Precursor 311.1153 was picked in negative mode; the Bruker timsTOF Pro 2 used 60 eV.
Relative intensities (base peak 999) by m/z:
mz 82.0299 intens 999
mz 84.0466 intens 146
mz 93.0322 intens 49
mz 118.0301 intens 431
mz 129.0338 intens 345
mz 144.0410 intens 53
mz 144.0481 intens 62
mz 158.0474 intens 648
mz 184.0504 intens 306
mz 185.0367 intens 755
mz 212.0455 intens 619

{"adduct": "[M-H]-", "precursor_ion": "C16H15N4O3-", "fragments": "185.0367 C10H5N2O2-, 158.0474 C9H6N2O-, 82.0299 C4H4NO-", "formula": "C16H16N4O3", "rdbe": "11", "groups": "amide; methoxy; benzene ring; pyrazole", "smiles": "COc1ccc(-c2n[nH]cc2C(=O)NCc2cc(C)on2)cc1", "name": "3-(4-methoxyphenyl)-N-[(5-methyl-1,2-oxazol-3-yl)methyl]-1H-pyrazole-4-carboxamide"}
